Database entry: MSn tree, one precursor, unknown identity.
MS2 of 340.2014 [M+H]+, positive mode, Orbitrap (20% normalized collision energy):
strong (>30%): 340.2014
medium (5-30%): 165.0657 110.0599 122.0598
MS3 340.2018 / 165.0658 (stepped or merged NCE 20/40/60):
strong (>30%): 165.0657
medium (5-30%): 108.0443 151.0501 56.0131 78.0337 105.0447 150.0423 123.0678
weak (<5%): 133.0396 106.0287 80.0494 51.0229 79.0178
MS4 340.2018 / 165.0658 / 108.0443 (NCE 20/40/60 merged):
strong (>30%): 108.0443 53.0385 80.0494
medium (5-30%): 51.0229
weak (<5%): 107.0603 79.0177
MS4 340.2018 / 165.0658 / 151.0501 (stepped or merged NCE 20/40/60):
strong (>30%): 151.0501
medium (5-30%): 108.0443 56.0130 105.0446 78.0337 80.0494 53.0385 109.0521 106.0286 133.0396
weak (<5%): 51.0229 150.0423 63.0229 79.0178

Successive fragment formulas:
C20H26N3O2+, minus C12H17N gives C8H9N2O2+, minus C2H3NO gives C6H6NO+
C20H26N3O2+, minus C12H17N gives C8H9N2O2+, minus CH2 gives C7H7N2O2+
- Give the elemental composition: C20H25N3O2
- Known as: 3-[(6-methoxypyridin-3-yl)methyl]-1-(4-phenylcyclohexyl)urea
- Best-matching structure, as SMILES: COc1ccc(CNC(=O)NC2CCC(c3ccccc3)CC2)cn1
